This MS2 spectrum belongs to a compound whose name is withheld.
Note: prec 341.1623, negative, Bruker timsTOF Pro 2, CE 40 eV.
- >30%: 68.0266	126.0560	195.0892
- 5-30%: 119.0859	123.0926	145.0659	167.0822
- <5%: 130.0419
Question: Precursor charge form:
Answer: [M-H]-
Question: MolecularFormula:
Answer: C18H22N4O3
Question: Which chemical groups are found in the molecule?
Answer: carboxylic acid, amide, benzene ring
Question: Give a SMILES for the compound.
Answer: CCc1cccc(CC(=O)NC2CC(C(=O)O)CC2n2ccnn2)c1
